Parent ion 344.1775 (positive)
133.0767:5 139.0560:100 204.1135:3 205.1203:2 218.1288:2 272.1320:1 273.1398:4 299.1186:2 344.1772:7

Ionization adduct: [M+H]+. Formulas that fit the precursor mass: C14H25F4N3S (-0.9 ppm), C19H22FN3O2 (+1.8 ppm), C16H26ClF4N (+3.6 ppm), C19H25N3OS (-4.7 ppm); 44 CHNOPSFCl formulas within 10 ppm. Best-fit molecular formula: C19H22FN3O2. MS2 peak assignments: 273.1398 C16H18FN2O+; 204.1135 C11H14N3O+; 139.0560 C8H8FO+. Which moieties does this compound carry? methoxy, aniline nitrogen, urea, benzene ring, aryl fluoride. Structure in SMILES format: CCNC(=O)N1CCc2ccc(NCc3ccc(OC)c(F)c3)cc21. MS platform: Bruker timsTOF Pro 2. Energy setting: 20 eV. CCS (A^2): 183.2.
